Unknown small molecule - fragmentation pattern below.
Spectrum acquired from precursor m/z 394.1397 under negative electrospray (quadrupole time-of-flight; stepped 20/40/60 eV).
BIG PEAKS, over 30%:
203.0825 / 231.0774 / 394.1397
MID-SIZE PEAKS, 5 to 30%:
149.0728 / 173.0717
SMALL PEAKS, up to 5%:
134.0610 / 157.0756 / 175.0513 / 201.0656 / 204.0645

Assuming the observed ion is [M-H]-, M is 394.1397 + 1.0073 = 395.1470 Da.
Considering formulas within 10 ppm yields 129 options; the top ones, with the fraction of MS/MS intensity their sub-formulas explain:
C15H22N7O4P -0.3 ppm, 100%
C16H22ClN7O3 -0.7 ppm, 100%
C21H21N3O5 -2.9 ppm, 100%
Equal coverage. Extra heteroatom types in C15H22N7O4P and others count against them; C21H21N3O5 stands (-2.9 ppm, RDBE 13).
Peak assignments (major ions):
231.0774 C12H11N2O3-, loss of C9H9NO2
203.0825 C11H11N2O2-, loss of C10H9NO3
173.0717 C10H9N2O-, loss of C11H11NO4
149.0728 C8H9N2O-, loss of C13H11NO4
It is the C21H21N3O5 compound drawn as O=C(Nc1cnc2c(c1)COCC2)C1CC(=O)N(c2ccc3c(c2)OCCO3)C1.
